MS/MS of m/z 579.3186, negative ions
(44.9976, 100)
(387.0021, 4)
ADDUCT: [M+HCOO]-
CANDIDATE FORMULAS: C22H48ClFN4O7 (+1.6 ppm), C24H42N10O2S (-1.7 ppm), C30H46O8 (+2.1 ppm), C30H45F2N2O2P (+3.2 ppm); 88 CHNOPSFCl formulas within 5 ppm
FORMULA: C30H46O8
SMILES: COC1CC(OC2CCC3(C)C4CCC5(C)C(C6=CC(=O)OC6)CCC5(O)C4CCC3(O)C2)OC(C)C1O
NAME: Periplocymarin
REPORTED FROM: Periploca sepium, Strophanthus kombe, Strophanthus eminii, Periploca forrestii and others
INSTRUMENT: Orbitrap ID-X
COLLISION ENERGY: 20% (normalized)
